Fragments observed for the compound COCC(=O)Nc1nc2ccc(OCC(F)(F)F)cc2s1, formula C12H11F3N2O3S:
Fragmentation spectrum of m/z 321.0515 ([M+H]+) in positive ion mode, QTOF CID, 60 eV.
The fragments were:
150.0251 100
178.0201 52
123.0140 39
110.0062 31
151.0091 26
122.0062 18
166.0199 11
138.0253 9
CCS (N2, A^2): 169.4
